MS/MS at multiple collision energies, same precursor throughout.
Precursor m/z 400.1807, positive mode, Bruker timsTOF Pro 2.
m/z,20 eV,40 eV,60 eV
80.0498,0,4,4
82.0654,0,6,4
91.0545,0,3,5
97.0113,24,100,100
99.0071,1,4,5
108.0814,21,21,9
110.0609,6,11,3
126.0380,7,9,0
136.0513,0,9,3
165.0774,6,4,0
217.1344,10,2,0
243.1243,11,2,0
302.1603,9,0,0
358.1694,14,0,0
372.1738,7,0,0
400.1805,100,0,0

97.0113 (C5H5S+) becomes the base peak at high energy, while 400.1805 (C20H26N5O2S+) holds that role at low energy.
{"adduct": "[M+H]+", "fragments": "358.1694 C18H24N5OS+; 243.1243 C13H15N4O+; 110.0609 C6H8NO+; 108.0814 C7H10N+; 97.0113 C5H5S+", "formula": "C20H25N5O2S", "smiles": "C=CCn1cc(C(=O)N2CCC3(CC2)CC3N(Cc2ccsc2)C(C)=O)nn1"}
